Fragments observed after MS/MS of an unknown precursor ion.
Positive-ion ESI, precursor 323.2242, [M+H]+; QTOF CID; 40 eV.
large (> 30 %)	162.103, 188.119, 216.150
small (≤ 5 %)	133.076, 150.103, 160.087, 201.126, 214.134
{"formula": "C20H26N4", "groups": "aniline nitrogen; benzene ring; piperidine; pyrimidine", "smiles": "CN(c1ccccc1)C1CCN(c2ncc3c(n2)CCCC3)CC1"}
